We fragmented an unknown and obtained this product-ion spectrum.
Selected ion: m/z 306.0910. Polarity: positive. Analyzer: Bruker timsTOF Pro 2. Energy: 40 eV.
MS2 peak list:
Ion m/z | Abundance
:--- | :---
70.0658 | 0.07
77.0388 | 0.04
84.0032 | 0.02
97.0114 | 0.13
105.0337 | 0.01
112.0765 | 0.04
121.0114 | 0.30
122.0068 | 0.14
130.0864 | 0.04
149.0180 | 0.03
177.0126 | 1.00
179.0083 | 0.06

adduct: [M+H]+
formula: C14H15N3O3S
smiles: O=C(O)CCN(C(=O)c1cc(-c2cccs2)[nH]n1)C1CC1
